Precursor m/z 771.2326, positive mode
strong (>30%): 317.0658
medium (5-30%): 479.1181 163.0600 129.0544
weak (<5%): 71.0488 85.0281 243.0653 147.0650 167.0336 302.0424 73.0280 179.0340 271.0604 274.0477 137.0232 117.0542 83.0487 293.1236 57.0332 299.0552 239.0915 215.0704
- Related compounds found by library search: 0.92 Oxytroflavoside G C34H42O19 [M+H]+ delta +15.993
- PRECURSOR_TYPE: [M+H]+
- Composition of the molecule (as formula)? C34H42O20
- Formula, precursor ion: C34H43O20+
- Give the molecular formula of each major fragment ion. 479.1181 C22H23O12+, 317.0658 C16H13O7+, 243.0653 C14H11O4+, 163.0600 C6H11O5+, 129.0544 C6H9O3+, 85.0281 C4H5O2+, 71.0488 C4H7O+
- Compound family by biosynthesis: Shikimates and Phenylpropanoids; Flavonoids
- Which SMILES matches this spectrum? COc1cc(O)c2c(=O)c(OC3OC(COC4OC(C)C(O)C(OC5OC(C)C(O)C(O)C5O)C4O)C(O)C(O)C3O)c(-c3ccc(O)c(O)c3)oc2c1
- Name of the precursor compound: Xanthorhamnin
- Reference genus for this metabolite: Rhamnus
- Instrument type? Orbitrap ID-X
- Energy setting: NCE 15/20/60 merged
